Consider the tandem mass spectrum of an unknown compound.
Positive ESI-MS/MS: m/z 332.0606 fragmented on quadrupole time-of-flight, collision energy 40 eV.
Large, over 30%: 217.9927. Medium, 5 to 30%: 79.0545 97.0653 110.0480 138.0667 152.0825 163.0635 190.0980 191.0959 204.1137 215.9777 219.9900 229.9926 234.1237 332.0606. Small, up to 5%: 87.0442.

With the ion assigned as [M+H]+, the free molecule has mass 332.0606 - 1.0073 = 331.0533.
Allowing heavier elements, C12H18BrN3O3 fits at +0.5 ppm (RDBE 5).
Which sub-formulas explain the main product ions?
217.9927 C6H9BrN3O+, loss of C6H10O2
215.9777 C6H7BrN3O+, loss of C6H12O2
152.0825 C7H10N3O+, loss of C5H9BrO2
138.0667 C6H8N3O+, loss of C6H11BrO2
97.0653 C6H9O+, loss of C6H10BrN3O2
Proposed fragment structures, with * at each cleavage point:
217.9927 *N(C)c1cnn(C)c(=O)c1Br
215.9777 *N(C)c1cnn(C)c(=O)c1Br
152.0825 *CN(C)c1cnn(C)c(=O)c1*
138.0667 *c1c(N(*)C)cnn(C)c1=O
Answer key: 4-bromo-5-{[(4-hydroxyoxan-4-yl)methyl](methyl)amino}-2-methyl-2,3-dihydropyridazin-3-one (C12H18BrN3O3); SMILES CN(CC1(O)CCOCC1)c1cnn(C)c(=O)c1Br
